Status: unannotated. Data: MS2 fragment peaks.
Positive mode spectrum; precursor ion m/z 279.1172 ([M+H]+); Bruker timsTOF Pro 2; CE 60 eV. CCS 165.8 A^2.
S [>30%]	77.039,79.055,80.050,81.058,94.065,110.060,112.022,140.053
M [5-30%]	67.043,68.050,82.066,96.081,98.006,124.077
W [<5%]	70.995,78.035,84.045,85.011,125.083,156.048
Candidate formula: C14H18N2O2S. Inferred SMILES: CC(C)c1cnc(Cn2c3c(sc2=O)CCCC3)o1.
